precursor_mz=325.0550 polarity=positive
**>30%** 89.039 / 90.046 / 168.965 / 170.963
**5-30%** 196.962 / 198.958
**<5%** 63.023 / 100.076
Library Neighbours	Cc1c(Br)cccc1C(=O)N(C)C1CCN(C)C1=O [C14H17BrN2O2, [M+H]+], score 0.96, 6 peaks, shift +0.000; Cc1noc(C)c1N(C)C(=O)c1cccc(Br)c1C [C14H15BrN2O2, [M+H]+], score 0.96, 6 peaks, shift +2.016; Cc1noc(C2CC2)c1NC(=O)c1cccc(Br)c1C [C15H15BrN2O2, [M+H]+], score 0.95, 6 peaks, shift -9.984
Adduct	[M+H]+
Formula	C14H17BrN2O2
Groups	amide; benzene ring; aryl bromide
Smiles	CCNC(=O)C1CN(C(=O)c2cc(C)cc(Br)c2)C1
Instrument	Bruker timsTOF Pro 2
Collision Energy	60 eV
Ccs	172.0
